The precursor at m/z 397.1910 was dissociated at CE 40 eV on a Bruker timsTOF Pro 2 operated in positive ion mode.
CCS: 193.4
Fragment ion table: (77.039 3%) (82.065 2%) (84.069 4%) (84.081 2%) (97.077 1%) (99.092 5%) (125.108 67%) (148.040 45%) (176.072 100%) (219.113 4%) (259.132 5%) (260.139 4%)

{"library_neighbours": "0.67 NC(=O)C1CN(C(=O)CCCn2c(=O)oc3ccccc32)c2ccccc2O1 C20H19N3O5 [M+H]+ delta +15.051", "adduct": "[M+H]+", "candidate_formulas": "C18H28N4O4S (+1.5 ppm), C10H28Cl2F2N10 (-1.6 ppm), C23H25FN2O3 (-3.0 ppm); 92 CHNOPSFCl formulas within 10 ppm", "formula": "C18H28N4O4S", "precursor_ion": "C18H29N4O4S+", "smiles": "CCN(CC)S(=O)(=O)N1CCN(CCCn2c(=O)oc3ccccc32)CC1"}
